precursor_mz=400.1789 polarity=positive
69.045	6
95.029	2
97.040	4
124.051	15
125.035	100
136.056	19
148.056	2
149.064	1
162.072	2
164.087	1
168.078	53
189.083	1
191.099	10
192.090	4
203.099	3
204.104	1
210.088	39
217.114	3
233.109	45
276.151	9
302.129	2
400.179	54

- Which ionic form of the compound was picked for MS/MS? [M+H]+
- what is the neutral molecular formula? C20H22FN5O3
- Formula, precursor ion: C20H23FN5O3+
- Major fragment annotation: 276.151 C15H19FN3O+, 233.109 C13H14FN2O+, 210.088 C9H12N3O3+, 191.099 C11H12FN2+, 69.045 C3H5N2+
- Structure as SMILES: O=c1[nH]c(C(=O)N2CCOCC2c2c(C)nn(-c3ccccc3F)c2C)cn1C
- Instrument: Bruker timsTOF Pro 2
- Collision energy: stepped 20/40/60 eV
- CCS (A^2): 198.9
